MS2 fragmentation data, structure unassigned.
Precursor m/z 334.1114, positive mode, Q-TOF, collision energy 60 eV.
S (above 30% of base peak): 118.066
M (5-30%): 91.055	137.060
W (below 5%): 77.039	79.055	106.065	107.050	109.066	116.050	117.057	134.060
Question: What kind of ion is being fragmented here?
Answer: [M+H]+
Question: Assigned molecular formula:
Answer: C17H19NO4S
Question: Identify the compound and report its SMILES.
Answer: COc1cc(S(=O)(=O)N2CCc3ccccc32)c(OC)cc1C
